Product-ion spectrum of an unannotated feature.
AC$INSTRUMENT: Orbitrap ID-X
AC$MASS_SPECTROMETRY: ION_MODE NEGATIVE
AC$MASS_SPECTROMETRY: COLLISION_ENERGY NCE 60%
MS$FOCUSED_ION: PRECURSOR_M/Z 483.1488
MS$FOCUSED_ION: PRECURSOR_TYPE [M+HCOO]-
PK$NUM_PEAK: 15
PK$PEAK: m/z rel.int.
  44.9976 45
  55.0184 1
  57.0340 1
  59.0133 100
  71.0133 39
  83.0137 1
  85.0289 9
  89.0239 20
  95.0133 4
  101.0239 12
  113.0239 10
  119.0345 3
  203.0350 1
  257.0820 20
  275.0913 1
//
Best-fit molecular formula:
C21H26O10
Translate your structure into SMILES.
Cc1cc(=O)c2c(O)c3c(cc2o1)OC(C)(C)C(OC1OC(CO)C(O)C(O)C1O)C3
State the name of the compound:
sec-o-Glucosylhamaudol
